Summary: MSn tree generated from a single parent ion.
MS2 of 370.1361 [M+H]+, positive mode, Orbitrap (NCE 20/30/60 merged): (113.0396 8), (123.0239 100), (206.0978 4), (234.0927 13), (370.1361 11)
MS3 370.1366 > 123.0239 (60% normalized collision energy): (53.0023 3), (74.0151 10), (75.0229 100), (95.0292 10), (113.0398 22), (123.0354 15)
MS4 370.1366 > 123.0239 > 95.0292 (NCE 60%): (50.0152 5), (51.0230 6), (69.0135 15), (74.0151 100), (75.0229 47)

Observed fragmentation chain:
C20H18F2N3O2+ -(C13H14FN3O)-> C7H4FO+ -(CO)-> C6H4F+
Formula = C20H17F2N3O2
Smiles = c1cc(F)ccc1C(=O)N1CCCC(c2nc(-c3ccc(F)cc3)no2)C1
Name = (R)-ADX-47273
